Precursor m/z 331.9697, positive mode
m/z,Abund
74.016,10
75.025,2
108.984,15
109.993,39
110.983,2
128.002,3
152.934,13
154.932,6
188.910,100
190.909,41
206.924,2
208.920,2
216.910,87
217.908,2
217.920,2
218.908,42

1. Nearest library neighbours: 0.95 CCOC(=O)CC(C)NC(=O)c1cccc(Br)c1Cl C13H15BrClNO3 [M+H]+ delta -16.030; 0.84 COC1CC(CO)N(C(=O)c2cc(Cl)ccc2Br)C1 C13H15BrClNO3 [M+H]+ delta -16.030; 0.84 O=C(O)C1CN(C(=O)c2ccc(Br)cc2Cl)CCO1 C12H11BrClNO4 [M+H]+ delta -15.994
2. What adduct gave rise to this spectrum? [M+H]+
3. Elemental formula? C12H11BrClNO3
4. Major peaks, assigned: 188.910 C6H3BrCl+; 152.934 C6H2Br+; 109.993 C6H3Cl+; 108.984 C6H2Cl+; 74.016 C6H2+
5. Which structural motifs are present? carboxylic acid; amide; benzene ring; aryl chloride; aryl bromide
6. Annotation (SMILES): C1CCC1(NC(=O)c1cc(Br)ccc1Cl)C(=O)O
7. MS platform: Bruker timsTOF Pro 2
8. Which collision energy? 60 eV
9. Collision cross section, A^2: 161.9
